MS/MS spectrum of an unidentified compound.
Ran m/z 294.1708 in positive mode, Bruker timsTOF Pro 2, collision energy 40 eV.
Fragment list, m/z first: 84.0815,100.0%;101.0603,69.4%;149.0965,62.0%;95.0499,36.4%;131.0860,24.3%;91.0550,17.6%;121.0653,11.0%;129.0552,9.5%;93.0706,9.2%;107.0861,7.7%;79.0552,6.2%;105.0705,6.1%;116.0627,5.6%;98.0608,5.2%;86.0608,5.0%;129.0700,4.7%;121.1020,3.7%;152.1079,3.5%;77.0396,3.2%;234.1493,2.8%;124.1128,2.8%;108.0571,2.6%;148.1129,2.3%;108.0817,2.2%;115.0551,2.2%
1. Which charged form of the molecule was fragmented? [M+H]+
2. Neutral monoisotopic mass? 293.1627
3. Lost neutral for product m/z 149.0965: C6H11NO3
4. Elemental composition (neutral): C16H23NO4
5. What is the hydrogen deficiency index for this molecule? 6
6. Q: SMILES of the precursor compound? COC(=O)CCCC(=O)N1CCCCC1c1ccc(C)o1
